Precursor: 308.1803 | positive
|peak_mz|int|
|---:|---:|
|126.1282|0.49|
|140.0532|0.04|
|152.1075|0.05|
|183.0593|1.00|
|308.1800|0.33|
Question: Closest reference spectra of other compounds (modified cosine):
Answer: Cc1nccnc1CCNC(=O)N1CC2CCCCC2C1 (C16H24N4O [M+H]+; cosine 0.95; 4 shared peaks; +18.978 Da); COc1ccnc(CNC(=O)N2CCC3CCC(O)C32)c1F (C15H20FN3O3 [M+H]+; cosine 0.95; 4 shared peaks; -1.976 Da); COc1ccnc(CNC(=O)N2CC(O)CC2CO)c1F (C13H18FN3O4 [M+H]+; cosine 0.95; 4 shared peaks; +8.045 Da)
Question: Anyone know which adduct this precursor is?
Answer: [M+H]+
Question: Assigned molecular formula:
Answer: C16H25N3OS
Question: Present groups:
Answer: urea, pyrrolidine, thiazole
Question: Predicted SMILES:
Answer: CCc1cnc(CCNC(=O)N2CCC3CCCCC32)s1
Question: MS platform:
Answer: Bruker timsTOF Pro 2
Question: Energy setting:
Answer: 20 eV
